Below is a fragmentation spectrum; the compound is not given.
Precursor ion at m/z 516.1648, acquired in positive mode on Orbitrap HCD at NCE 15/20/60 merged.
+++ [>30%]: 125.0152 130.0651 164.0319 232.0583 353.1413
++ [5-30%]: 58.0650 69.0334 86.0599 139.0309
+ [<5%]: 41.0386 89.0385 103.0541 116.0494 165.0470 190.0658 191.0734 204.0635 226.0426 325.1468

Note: [M+H]+ assumed; M = 516.1648 - 1.0073 = 515.1575 Da.
Accurate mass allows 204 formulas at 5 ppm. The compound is C27H25ClF3N3O2 (-2.4 ppm, 15 rings plus double bonds).
Assigned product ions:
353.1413 C21H22ClN2O+, loss of C6H4F3NO
232.0583 C10H9F3NO2+, loss of C17H17ClN2
164.0319 C6H5F3NO+, loss of C21H21ClN2O
130.0651 C9H8N+, loss of C18H18ClF3N2O2
125.0152 C7H6Cl+, loss of C20H20F3N3O2; chlorobenzyl
86.0599 C4H8NO+, loss of C23H18ClF3N2O
58.0650 C3H8N+, loss of C24H18ClF3N2O2
Here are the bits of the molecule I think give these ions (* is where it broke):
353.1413 *C(C)(C)C(=O)NC(C)C(Cc1ccc(Cl)cc1)c1cccc(C#N)c1
232.0583 *C(=O)C(C)(C)Oc1ccc(C(F)(F)F)cn1
164.0319 *Oc1ccc(C(F)(F)F)cn1
130.0651 *CC(*)c1cccc(C#N)c1
Which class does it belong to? Phenylpropanoids and polyketides / Stilbenes
Solution: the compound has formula C27H25ClF3N3O2 and SMILES CC(NC(=O)C(C)(C)Oc1ccc(C(F)(F)F)cn1)C(Cc1ccc(Cl)cc1)c1cccc(C#N)c1.
Positional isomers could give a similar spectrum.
